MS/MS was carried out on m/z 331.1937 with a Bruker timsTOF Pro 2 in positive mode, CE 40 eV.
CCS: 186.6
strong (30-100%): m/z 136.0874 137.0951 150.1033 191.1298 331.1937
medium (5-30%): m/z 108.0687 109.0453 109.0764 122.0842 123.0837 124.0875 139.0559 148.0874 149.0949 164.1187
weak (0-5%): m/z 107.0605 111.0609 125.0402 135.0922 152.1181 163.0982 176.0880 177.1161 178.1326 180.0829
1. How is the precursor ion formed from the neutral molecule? [M+H]+
2. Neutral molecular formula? C18H23FN4O
3. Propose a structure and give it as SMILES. COc1ccc(F)cc1CN1CCN(c2cc(C)nc(C)n2)CC1
